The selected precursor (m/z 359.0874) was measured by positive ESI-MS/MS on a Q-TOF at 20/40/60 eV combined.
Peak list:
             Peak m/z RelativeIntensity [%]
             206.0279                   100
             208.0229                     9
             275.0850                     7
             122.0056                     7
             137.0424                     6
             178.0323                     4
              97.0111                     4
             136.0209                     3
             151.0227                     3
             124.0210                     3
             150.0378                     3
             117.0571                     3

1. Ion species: [M+H]+
2. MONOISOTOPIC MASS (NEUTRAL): 358.0810
3. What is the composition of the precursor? C18H19N2O2S2+
4. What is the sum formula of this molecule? C18H18N2O2S2
5. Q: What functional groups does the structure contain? amide; lactam; thioether; benzene ring; pyrrolidine; thiophene
6. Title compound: 7-[2-(thiophen-2-yl)pyrrolidine-1-carbonyl]-2,3,4,5-tetrahydro-1,5-benzothiazepin-4-one
7. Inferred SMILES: O=C1CCSc2ccc(C(=O)N3CCCC3c3cccs3)cc2N1
